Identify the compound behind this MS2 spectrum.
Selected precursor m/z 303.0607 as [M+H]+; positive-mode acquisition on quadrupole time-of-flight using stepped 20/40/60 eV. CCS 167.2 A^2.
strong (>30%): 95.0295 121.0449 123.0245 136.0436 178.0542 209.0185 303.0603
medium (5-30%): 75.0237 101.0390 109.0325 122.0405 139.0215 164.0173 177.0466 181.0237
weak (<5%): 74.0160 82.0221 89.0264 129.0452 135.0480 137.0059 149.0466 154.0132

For [M+H]+ the neutral molecule weighs 303.0607 - 1.0073 = 302.0534.
Formula: C15H11FN2O2S, +3.0 ppm, RDBE 11 (one of 66 candidates at 10 ppm).
Explained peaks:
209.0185 C9H6FN2OS+, loss of C6H6O
181.0237 C8H6FN2S+, loss of C7H6O2
178.0542 C9H7FN2O+, loss of C6H5OS
177.0466 C9H6FN2O+, loss of C6H6OS
95.0295 C6H4F+, loss of C9H8N2O2S
Fragment-to-structure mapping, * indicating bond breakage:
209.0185 *SCc1nnc(-c2cccc(F)c2)o1
178.0542 *Cc1nnc(-c2cccc(F)c2)o1
177.0466 *Cc1nnc(-c2cccc(F)c2)o1
95.0295 *c1cccc(F)c1
The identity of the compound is Oc1ccccc1SCc1nnc(-c2cccc(F)c2)o1, formula C15H11FN2O2S.
